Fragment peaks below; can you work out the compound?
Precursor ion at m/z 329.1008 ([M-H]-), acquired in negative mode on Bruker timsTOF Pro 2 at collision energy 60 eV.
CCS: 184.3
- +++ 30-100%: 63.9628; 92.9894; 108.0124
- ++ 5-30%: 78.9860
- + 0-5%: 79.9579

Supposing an [M-H]- ion, M works out to 329.1008 + 1.0073 = 330.1081 Da.
Formula: C14H22N2O3S2, +2.7 ppm, RDBE 5 (one of 70 candidates at 10 ppm).
My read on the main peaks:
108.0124 C2H6NO2S-, loss of C12H15NOS
92.9894 CH3NO2S-, loss of C13H18NOS
78.9860 CH3O2S-, loss of C13H18N2OS
63.9628 O2S-, loss of C14H21N2OS
Fragment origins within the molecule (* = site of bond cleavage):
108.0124 *CS(=O)(=O)NC
92.9894 *S(=O)(=O)NC
78.9860 *CS(*)(=O)=O
With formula C14H22N2O3S2, the structure that explains the spectrum is CNS(=O)(=O)CC(=O)NCc1cc2c(s1)CCC(C)(C)C2.
